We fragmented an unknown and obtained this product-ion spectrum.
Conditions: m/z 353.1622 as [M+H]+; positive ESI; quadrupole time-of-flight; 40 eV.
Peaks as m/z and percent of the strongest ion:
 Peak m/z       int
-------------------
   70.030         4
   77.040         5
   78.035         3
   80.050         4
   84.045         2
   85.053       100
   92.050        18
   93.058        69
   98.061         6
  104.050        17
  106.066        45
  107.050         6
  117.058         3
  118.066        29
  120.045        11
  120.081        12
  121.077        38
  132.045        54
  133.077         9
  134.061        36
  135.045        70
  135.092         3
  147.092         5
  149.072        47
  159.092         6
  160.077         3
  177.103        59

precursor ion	C19H21N4O3+
formula	C19H20N4O3
smiles	COc1ccc(-c2nc(C3CN(Cc4ccccn4)CCO3)no2)cc1
name	2-[5-(4-methoxyphenyl)-1,2,4-oxadiazol-3-yl]-4-[(pyridin-2-yl)methyl]morpholine
